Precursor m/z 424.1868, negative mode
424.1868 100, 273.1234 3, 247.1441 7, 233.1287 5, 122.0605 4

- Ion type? [M-H]-
- Monoisotopic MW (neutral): 425.1951
- Formula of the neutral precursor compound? C23H27N3O5
- Does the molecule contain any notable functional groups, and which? amide, benzene ring, pyrimidine
- Annotated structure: O=C(Cn1c2c(c(=O)n(C3CCCCC3)c1=O)CCC2)Nc1ccc2c(c1)OCCO2
- Instrument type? Orbitrap ID-X
- CE: NCE 20
